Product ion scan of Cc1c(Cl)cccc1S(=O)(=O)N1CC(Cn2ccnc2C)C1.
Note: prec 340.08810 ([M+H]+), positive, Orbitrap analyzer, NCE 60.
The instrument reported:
153.02129 9
143.02579 3
141.01015 3
125.01507 53 C7H6Cl+
123.09148 100 C7H11N2+
121.07585 3 C7H9N2+
96.06797 3 C5H8N2+
95.06011 4 C5H7N2+
89.03825 3 C7H5+
83.06008 15 C4H7N2+
82.06484 10
68.04918 5 C4H6N+
